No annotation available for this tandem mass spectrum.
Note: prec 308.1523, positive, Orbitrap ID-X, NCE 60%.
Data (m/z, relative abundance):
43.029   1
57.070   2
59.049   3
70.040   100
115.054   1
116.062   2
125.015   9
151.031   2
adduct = [M+H]+
formula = C16H22ClN3O
smiles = CC(C)(C)C(O)(CCc1ccc(Cl)cc1)Cn1cncn1
name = Tebuconazole
